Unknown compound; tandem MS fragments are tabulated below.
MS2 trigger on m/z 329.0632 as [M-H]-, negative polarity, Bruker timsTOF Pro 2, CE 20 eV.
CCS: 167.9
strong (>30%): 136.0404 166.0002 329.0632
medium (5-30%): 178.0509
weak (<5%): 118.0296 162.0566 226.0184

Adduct [M-H]- -> M = 329.0632 + 1.0073 = 330.0705 Da
Even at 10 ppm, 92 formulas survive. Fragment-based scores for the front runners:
C13H18N2O4S2 -1.0 ppm, 100%
C12H14N2O9 +1.7 ppm, 100%
C11H12F2N6O2S -1.7 ppm, 100%
Fragment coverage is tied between C13H18N2O4S2 and C12H14N2O9; the assignment is C13H18N2O4S2 (-1.0 ppm, RDBE 6).
Fragments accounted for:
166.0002 C4H8NO2S2-, loss of C9H9NO2
136.0404 C7H6NO2-, loss of C6H11NO2S2
118.0296 C7H4NO-, loss of C6H13NO3S2
Here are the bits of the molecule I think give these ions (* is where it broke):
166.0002 *S(=O)(=O)N1CCSCC1
136.0404 *NC(=O)c1ccccc1O
118.0296 *NC(=O)c1ccccc1*
Answer: 2-hydroxy-N-[2-(thiomorpholine-4-sulfonyl)ethyl]benzamide; C13H18N2O4S2; O=C(NCCS(=O)(=O)N1CCSCC1)c1ccccc1O
